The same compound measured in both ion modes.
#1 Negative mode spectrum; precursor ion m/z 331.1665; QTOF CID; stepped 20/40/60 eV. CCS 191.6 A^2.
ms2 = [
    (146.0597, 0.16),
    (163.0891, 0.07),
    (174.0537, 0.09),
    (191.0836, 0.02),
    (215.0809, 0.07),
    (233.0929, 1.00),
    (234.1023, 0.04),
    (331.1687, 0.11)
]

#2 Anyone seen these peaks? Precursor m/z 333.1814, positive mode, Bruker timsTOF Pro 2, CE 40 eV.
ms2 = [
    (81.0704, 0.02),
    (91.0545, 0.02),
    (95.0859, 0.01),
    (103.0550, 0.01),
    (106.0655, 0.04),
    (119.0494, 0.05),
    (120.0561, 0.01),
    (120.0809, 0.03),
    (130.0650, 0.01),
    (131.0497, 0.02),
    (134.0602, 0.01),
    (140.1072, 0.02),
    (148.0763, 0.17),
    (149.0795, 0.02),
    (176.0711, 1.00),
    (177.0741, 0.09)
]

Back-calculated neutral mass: 332.1738 from 331.1665 as [M-H]-, 332.1741 from 333.1814 as [M+H]+.
Q: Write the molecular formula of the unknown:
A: C18H24N2O4
Q: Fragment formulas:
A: from the [M-H]- precursor, 234.1023 C12H14N2O3-, 233.0929 C12H13N2O3-, 163.0891 C9H11N2O-
Q: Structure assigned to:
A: 2-(1-hydroxycyclohexyl)-N-[1-(3-oxo-3,4-dihydro-2H-1,4-benzoxazin-6-yl)ethyl]acetamide
Q: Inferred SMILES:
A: CC(NC(=O)CC1(O)CCCCC1)c1ccc2c(c1)NC(=O)CO2
